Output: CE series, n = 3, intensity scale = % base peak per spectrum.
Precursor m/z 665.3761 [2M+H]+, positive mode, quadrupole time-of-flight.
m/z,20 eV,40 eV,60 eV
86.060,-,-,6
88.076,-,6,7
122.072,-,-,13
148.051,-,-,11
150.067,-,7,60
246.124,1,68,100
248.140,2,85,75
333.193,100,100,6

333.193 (C17H25N4O3+) dominates at low energy and 246.124 (C13H16N3O2+) at high energy.
MS2 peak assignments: 333.193 C17H25N4O3+; 248.140 C13H18N3O2+; 246.124 C13H16N3O2+; 150.067 C7H8N3O+; 148.051 C7H6N3O+. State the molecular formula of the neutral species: C17H24N4O3. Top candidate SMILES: CCC(C)Cc1nc(-c2cc(CN3CCOCC3)c[nH]c2=O)no1.
